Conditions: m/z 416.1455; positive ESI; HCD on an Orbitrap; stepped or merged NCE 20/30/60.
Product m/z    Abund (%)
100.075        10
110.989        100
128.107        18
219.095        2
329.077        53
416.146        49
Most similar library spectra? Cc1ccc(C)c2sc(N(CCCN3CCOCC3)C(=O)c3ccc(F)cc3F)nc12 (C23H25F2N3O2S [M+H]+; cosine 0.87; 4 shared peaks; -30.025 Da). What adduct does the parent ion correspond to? [M+H]+. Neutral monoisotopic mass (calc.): 415.1388. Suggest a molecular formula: C21H25N3O2S2. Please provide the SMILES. CCc1ccc2nc(N(CCCN3CCOCC3)C(=O)c3cccs3)sc2c1.
